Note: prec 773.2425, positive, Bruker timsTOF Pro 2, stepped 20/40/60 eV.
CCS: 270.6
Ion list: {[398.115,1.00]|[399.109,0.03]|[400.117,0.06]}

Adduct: [2M+Na]+
Formula: C18H21N3O4S
Fragments: 398.115 C18H21N3NaO4S+
